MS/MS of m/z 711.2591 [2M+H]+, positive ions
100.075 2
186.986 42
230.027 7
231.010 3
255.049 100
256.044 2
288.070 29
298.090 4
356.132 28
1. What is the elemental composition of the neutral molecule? C17H22FNO4S
2. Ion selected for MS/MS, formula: C34H45F2N2O8S2+
3. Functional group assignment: amide; sulfone; benzene ring; morpholine; aryl fluoride
4. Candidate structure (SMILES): CC1COCCN1C(=O)c1cc(S(=O)(=O)C2CCCC2)ccc1F
5. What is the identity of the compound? 4-[5-(cyclopentanesulfonyl)-2-fluorobenzoyl]-3-methylmorpholine
6. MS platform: Bruker timsTOF Pro 2
7. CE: 60 eV
8. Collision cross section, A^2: 247.8
